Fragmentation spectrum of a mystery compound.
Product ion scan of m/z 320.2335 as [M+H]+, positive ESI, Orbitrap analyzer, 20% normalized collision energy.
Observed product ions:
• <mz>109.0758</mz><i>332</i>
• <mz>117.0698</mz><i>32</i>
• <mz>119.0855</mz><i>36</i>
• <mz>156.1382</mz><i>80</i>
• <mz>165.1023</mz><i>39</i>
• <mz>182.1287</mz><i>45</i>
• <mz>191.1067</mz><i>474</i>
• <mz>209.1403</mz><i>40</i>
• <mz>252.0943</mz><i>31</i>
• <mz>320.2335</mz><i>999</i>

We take [M+H]+, so the intact neutral weighs 320.2335 - 1.0073 = 319.2262 Da.
6 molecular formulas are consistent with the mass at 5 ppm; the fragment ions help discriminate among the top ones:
C18H29N3O2 +0.8 ppm, 97%
C11H29N9S -1.4 ppm, 73%
C15H30FN3O3 -2.8 ppm, 7%
C13H30ClN7 +3.5 ppm, 7%
Second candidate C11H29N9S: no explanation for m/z 156.1382. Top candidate C18H29N3O2: C9H18NO+.
Given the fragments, C18H29N3O2 is the most plausible formula (+0.8 ppm; RDBE 6).
MS2 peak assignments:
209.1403 C12H19NO2+, loss of C6H11N2
191.1067 C12H15O2+, loss of C6H15N3
182.1287 C9H16N3O+, loss of C9H14O
156.1382 C9H18NO+, loss of C9H12N2O
109.0758 C6H9N2+, loss of C12H21NO2
Fragment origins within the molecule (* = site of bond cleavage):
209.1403 *C(C)C(=O)NC1CCCC12CCOCC2
182.1287 *NC(=O)C(C)Cc1c(C)n[nH]c1C
156.1382 *NC1CCCC12CCOCC2
109.0758 *Cc1c(C)n[nH]c1C
Pretty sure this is Cc1n[nH]c(C)c1CC(C)C(=O)NC1CCCC12CCOCC2 - formula checks out as C18H29N3O2.
